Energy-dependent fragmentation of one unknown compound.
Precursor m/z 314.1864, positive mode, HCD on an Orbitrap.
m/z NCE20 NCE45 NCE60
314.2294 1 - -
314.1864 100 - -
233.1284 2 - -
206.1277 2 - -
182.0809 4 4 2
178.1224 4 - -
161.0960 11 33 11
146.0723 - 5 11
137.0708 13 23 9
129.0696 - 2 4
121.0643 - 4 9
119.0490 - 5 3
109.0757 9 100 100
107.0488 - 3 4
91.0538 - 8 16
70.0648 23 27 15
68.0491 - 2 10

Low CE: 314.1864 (C18H24N3O2+) most intense. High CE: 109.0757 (C6H9N2+) most intense.
Question: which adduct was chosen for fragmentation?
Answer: [M+H]+
Question: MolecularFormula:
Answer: C18H23N3O2
Question: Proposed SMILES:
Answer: COc1ccc(C2CCCN2C(=O)Cc2c(C)n[nH]c2C)cc1
